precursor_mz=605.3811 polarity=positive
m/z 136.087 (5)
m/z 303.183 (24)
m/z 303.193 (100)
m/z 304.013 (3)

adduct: [2M+H]+
formula: C15H22N6O
fragments: 303.193 C15H23N6O+; 136.087 C7H10N3+
smiles: Cc1nnc2n1CC(NC(=O)c1cc(CC(C)C)n[nH]1)CC2
instrument: Bruker timsTOF Pro 2
collision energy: 20 eV
ccs: 259.1
